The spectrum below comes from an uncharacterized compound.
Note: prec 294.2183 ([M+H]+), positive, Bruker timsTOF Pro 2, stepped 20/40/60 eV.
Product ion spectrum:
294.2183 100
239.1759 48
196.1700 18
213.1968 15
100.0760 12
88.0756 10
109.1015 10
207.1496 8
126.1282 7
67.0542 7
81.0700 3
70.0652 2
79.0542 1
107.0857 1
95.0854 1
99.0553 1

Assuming [M+H]+, subtracting the adduct gives 294.2183 - 1.0073 = 293.2110 Da for the neutral.
Exam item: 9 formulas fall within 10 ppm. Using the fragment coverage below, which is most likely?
C13H28FN3O3 -1.5 ppm, 32%
C16H27N3O2 +2.4 ppm, 99%
C14H32NO3P -3.3 ppm, 22%
C9H24FN9O +7.6 ppm, 42%
C13H31N3O2S -9.1 ppm, 32%
Unlike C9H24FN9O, C16H27N3O2 can explain m/z 213.1968, namely as C12H25N2O+.
Assigned: C16H27N3O2; ppm error +2.4; rings + double bonds 5.
Taking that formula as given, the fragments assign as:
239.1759 C13H23N2O2+, loss of C3H5N
213.1968 C12H25N2O+, loss of C4H3NO
207.1496 C12H19N2O+, loss of morpholine (C4H9NO)
196.1700 C12H22NO+, loss of C4H6N2O
109.1015 C8H13+, loss of C8H15N3O2
100.0760 C5H10NO+, loss of C11H18N2O; methylene-morpholinium
88.0756 C4H10NO+, loss of C12H18N2O
Suggested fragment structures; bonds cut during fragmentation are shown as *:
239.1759 *C(=O)NCC1(CN2CCOCC2)CCCCC1
213.1968 *NCC1(CN2CCOCC2)CCCCC1
207.1496 *CC1(CNC(=O)NCC#C)CCCCC1
196.1700 *CC1(CN2CCOCC2)CCCCC1
Candidate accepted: C#CCNC(=O)NCC1(CN2CCOCC2)CCCCC1, C16H27N3O2.
